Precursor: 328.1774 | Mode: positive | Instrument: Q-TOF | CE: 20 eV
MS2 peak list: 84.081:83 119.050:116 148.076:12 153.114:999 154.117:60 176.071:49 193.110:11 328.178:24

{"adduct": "[M+H]+", "neutral_mass": "327.1695", "precursor_ion": "C17H22N5O2+", "fragments": "176.071 C10H10NO2+, 153.114 C7H13N4+, 119.050 C8H7O+, 84.081 C5H10N+", "diagnostic_ions": "84.081 = tetrahydropyridinium (piperidine type)", "formula": "C17H21N5O2", "rdbe": "10", "groups": "amide; benzene ring; piperidine", "smiles": "Cc1ccccc1C(=O)NCC(=O)N1CCCCC1c1nc[nH]n1"}
